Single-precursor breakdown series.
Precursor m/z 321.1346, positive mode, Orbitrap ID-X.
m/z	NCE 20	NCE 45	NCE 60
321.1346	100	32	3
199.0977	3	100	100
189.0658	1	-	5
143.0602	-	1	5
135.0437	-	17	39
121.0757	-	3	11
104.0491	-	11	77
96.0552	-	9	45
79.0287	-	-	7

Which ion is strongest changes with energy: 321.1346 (C18H17N4O2+) at the low end, 199.0977 (C11H11N4+) at the high end.
1. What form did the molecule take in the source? [M+H]+
2. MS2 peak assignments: 199.0977 C11H11N4+; 135.0437 C8H7O2+
3. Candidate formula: C18H16N4O2
4. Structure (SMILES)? Nc1nc(-c2ccccc2)nc(N)c1Cc1ccc2c(c1)OCO2
